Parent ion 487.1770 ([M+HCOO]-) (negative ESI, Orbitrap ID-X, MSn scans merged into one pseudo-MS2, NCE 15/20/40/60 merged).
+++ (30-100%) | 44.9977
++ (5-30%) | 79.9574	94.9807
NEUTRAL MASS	442.1787
PRECURSOR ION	C22H27N6O5S-
FRAGMENTS	79.9574 O3S-
FORMULA	C21H26N6O3S
RDBE	12
GROUPS	methoxy; sulfonamide; benzene ring
SMILES	COc1ccccc1S(=O)(=O)N1CCCN(c2ccc3nnc(C4CCC4)n3n2)CC1
